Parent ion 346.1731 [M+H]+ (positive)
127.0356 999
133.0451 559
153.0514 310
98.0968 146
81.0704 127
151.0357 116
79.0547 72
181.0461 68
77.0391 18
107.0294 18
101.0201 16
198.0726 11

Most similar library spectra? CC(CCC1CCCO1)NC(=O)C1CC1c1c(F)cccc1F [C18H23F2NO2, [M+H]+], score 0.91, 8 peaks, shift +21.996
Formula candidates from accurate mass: C19H21F2N3O (+1.6 ppm), C11H28N3O7P (-1.9 ppm), C14H30ClFNO3P (+6.5 ppm), C9H25FN7O4P (-9.1 ppm), C9H25ClFN9S (+9.3 ppm); 45 CHNOPSFCl formulas within 10 ppm
Which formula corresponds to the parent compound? C19H21F2N3O
rdbe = 10
Proposed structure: O=C(NC1CCCCC1n1cccn1)C1CC1c1c(F)cccc1F
Putative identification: 2-(2,6-difluorophenyl)-N-[2-(1H-pyrazol-1-yl)cyclohexyl]cyclopropane-1-carboxamide
Which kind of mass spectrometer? Bruker timsTOF Pro 2
CE: 60 eV
CCS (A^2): 181.2
